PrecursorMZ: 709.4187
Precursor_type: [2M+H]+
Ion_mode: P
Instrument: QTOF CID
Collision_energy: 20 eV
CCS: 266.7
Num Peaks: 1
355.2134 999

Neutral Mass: 354.2056
Formula: C20H26N4O2
Rdbe: 10
